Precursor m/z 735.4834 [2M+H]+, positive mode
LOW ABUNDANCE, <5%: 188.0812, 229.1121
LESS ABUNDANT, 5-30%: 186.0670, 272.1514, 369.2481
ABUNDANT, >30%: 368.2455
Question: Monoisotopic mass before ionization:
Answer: 367.2372
Question: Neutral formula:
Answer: C21H29N5O
Question: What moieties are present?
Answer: amide, tertiary amine, pyridine, piperazine, pyrazole
Question: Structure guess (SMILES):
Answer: CC1CCC(N2CCN(C(=O)c3cncc(-c4cnn(C)c4)c3)CC2)CC1
Question: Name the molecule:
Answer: 1-[5-(1-methyl-1H-pyrazol-4-yl)pyridine-3-carbonyl]-4-(4-methylcyclohexyl)piperazine
Question: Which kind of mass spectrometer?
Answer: Bruker timsTOF Pro 2
Question: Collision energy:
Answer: 20/40/60 eV combined
Question: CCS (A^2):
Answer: 292.1
